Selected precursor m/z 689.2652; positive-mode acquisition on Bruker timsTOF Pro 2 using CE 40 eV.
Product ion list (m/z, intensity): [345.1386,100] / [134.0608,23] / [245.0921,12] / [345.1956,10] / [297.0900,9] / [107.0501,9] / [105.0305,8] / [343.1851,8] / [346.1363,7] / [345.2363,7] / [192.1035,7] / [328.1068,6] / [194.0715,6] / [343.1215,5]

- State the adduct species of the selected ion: [2M+H]+
- What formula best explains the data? C19H21ClN2O2
- Key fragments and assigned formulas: 192.1035 C11H14NO2+; 134.0608 C8H8NO+; 107.0501 C7H7O+
- Functional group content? amide; primary amine; benzene ring; morpholine; aryl chloride
- Propose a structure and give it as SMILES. CC1COC(c2ccccc2Cl)CN1C(=O)c1ccc(CN)cc1
